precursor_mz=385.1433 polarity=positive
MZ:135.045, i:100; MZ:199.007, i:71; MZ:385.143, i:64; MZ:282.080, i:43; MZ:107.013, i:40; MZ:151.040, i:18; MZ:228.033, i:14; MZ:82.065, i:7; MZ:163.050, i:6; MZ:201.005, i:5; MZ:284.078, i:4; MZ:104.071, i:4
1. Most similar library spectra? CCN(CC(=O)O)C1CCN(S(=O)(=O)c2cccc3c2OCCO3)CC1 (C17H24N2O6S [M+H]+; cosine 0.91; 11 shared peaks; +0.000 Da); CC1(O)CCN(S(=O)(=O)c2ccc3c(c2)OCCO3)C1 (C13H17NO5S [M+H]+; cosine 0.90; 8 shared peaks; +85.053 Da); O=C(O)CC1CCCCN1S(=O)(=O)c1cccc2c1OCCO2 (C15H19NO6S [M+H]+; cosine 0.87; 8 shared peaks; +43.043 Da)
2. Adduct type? [M+H]+
3. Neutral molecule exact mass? 384.1355
4. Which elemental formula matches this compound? C17H24N2O6S
5. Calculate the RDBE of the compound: 7
6. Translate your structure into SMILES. CCN(CC(=O)O)C1CCN(S(=O)(=O)c2ccc3c(c2)OCCO3)CC1
7. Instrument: Bruker timsTOF Pro 2
8. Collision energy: 20/40/60 eV combined
9. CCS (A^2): 188.8
